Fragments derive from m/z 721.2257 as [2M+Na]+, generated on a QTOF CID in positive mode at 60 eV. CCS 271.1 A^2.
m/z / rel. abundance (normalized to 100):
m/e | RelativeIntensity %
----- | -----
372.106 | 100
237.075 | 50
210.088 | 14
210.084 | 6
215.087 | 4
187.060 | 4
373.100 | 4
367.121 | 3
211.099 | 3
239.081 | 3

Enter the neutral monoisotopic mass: 349.1175
Formula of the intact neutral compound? C18H15N5O3
Fragment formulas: 372.106 C18H15N5NaO3+; 237.075 C11H10N4NaO+
Structure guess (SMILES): CCn1cnnc1-c1cccc(NC(=O)c2cc(-c3ccco3)on2)c1
Identity: N-[3-(4-ethyl-4H-1,2,4-triazol-3-yl)phenyl]-5-(furan-2-yl)-1,2-oxazole-3-carboxamide
